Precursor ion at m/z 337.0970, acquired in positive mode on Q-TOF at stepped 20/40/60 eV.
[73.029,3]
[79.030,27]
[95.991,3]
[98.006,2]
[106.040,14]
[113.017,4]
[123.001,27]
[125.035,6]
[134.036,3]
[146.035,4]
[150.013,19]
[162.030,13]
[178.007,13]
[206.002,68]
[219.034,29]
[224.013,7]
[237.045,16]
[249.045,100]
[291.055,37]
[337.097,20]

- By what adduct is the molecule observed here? [M+H]+
- Monoisotopic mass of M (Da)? 336.0892
- Formula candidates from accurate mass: C19H16ClF3 (+1.4 ppm), C14H16N4O4S (+1.5 ppm), C13H18ClFN2O5 (+2.7 ppm), C13H21ClN2O4S (-4.0 ppm); 94 CHNOPSFCl formulas within 10 ppm
- Composition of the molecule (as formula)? C14H16N4O4S
- Please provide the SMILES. CCOC(=O)CCN(C)C(=O)c1coc(Sc2ncccn2)n1
